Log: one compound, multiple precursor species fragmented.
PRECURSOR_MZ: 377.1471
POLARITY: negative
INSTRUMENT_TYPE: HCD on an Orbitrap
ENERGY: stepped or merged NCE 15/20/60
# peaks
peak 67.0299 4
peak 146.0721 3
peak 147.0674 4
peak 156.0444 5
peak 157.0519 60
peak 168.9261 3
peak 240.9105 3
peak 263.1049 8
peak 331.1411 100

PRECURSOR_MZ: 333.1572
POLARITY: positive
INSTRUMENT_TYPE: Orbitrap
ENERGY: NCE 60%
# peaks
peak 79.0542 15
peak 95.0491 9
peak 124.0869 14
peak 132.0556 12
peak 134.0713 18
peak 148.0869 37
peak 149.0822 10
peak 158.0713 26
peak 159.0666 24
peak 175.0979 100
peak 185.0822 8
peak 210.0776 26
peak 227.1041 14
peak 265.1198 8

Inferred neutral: 332.1489 from 377.1471 as [M+HCOO]-; 332.1499 from 333.1572 as [M+H]+
Question: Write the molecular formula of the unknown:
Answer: C17H16N8
Question: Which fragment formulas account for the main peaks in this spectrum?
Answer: from the [M+HCOO]- precursor, 331.1411 C17H15N8-; 157.0519 C8H5N4-; 67.0299 C3H3N2-
Question: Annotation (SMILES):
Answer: c1cc(Nc2cc(C3CC3)[nH]n2)nc(Nc2ccc3nc[nH]c3c2)n1
